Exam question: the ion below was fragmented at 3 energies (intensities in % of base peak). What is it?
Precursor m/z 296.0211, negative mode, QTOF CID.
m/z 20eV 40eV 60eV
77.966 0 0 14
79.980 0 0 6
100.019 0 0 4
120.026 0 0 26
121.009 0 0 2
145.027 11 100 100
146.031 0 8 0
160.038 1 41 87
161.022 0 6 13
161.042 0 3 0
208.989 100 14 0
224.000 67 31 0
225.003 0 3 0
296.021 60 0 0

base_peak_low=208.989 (C7H4F3O2S-); base_peak_high=145.027 (C7H4F3-)
Q: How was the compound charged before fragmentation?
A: [M-H]-
Q: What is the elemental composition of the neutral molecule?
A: C10H10F3NO4S
Q: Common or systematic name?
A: 2-[3-(trifluoromethyl)benzenesulfonamido]propanoic acid
Q: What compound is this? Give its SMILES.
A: CC(NS(=O)(=O)c1cccc(C(F)(F)F)c1)C(=O)O
